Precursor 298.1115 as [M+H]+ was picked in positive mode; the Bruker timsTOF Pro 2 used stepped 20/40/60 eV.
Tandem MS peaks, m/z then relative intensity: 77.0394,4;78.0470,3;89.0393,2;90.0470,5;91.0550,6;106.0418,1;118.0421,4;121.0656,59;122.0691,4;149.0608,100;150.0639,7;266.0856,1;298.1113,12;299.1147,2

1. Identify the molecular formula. C14H19NO4S
2. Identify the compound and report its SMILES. C1(N(C)Cc2ccc(C(=O)OC)cc2)CCS(=O)(=O)C1
